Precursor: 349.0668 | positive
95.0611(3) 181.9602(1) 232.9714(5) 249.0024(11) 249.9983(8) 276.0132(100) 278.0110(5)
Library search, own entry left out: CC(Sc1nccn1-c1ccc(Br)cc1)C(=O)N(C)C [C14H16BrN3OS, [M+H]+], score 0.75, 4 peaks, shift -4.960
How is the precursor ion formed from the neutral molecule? [M+H]+
Assigned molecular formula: C15H17BrN4O
Which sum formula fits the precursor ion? C15H18BrN4O+
Which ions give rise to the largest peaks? 276.0132 C12H11BrN3+, 249.9983 C10H9BrN3+, 232.9714 C10H6BrN2+
Canonical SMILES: CCNC(=O)C(C)Nc1ccnc(-c2ccc(Br)cc2)n1
Instrument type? Bruker timsTOF Pro 2
Which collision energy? 40 eV
CCS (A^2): 180.6
